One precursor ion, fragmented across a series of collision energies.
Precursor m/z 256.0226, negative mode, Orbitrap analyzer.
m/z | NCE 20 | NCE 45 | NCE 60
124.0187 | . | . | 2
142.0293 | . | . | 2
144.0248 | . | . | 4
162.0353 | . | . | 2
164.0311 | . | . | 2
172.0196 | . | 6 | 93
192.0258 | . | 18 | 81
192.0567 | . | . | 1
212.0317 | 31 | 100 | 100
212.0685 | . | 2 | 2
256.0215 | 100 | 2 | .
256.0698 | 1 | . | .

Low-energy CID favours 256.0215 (C11H5F3NO3-), whereas high-energy CID favours 212.0317 (C10H5F3NO-).
{"adduct": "[M-H]-", "formula": "C11H6F3NO3", "smiles": "O=C(O)c1c[nH]c2c(C(F)(F)F)cccc2c1=O"}
